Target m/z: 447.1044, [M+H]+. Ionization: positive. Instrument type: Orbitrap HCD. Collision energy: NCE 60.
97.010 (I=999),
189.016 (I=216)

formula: C21H22N2O5S2
fragments: 97.010 C5H5S+
groups: amide; sulfone; benzene ring; thiophene
smiles: CCOc1ccc(-c2cc(C(=O)N(Cc3cccs3)C3CCS(=O)(=O)C3)no2)cc1
